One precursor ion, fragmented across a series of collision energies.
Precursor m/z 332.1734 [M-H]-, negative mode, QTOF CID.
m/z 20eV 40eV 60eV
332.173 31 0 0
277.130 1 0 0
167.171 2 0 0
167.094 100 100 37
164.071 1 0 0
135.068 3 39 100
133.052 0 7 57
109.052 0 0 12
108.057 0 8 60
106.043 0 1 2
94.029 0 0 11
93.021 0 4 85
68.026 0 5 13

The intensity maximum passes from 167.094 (C7H11N4O-) at low energy to 135.068 (C6H7N4-) at high energy.
fragments: 167.094 C7H11N4O-; 135.068 C6H7N4-; 133.052 C6H5N4-; 109.052 C4H5N4-; 108.057 C5H6N3-; 94.029 C5H4NO-; 93.021 C3HN4-; 68.026 C2H2N3-
formula: C16H23N5O3
smiles: CCc1noc(CC)c1CC(=O)N1CC(OC)CC1c1ncn[nH]1
